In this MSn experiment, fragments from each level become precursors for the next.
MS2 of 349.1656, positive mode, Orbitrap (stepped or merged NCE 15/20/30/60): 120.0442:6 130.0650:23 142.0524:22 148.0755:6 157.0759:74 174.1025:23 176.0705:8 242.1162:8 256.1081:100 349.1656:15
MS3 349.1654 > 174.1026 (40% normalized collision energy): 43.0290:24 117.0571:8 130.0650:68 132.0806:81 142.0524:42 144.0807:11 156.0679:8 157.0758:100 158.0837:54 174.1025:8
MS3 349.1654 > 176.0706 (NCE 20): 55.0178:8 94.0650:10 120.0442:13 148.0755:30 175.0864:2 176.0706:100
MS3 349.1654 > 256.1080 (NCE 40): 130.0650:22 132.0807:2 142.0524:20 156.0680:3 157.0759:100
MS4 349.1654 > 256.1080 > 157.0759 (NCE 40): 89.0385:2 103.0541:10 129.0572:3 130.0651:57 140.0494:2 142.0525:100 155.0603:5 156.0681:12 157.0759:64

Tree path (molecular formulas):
C20H21N4O2+ -(C10H9NO2)-> C10H12N3+
C20H21N4O2+ -(C10H11N3)-> C10H10NO2+
C20H21N4O2+ -(C6H7N)-> C14H14N3O2+ -(C4H5NO2)-> C10H9N2+
By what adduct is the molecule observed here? [M+H]+. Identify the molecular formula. C20H20N4O2. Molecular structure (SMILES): Cc1[nH]c2ccccc2c1C=NNC(=O)CCC(=O)Nc1ccccc1.
